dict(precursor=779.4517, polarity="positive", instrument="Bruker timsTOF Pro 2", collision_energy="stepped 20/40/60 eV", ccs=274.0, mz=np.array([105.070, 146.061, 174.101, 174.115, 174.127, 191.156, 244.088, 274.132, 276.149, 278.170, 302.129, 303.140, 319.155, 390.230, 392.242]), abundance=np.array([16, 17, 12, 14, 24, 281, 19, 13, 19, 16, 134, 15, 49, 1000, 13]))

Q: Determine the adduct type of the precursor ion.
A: [2M+H]+
Q: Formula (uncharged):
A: C23H27N5O
Q: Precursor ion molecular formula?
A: C46H55N10O2+
Q: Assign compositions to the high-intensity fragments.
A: 390.230 C23H28N5O+; 319.155 C19H19N4O+; 302.129 C19H16N3O+; 191.156 C12H19N2+
Q: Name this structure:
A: 3-(1-methyl-4-phenyl-1H-pyrazol-3-yl)-1-({3-[(pyrrolidin-1-yl)methyl]phenyl}methyl)urea
Q: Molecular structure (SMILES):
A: Cn1cc(-c2ccccc2)c(NC(=O)NCc2cccc(CN3CCCC3)c2)n1
